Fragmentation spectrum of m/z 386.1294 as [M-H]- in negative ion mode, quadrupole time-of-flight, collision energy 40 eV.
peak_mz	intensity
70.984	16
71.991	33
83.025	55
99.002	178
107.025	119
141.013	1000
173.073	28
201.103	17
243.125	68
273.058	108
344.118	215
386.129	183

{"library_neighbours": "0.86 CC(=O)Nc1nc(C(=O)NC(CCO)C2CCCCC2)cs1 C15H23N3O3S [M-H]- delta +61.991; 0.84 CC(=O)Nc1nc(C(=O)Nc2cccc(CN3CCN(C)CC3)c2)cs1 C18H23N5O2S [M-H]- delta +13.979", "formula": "C18H21N5O3S", "rdbe": "11", "groups": "amide, tertiary amine, benzene ring, pyrrolidine, thiazole", "smiles": "CC(=O)Nc1nc(C(=O)Nc2cccc(CN3CCCC3C(N)=O)c2)cs1"}
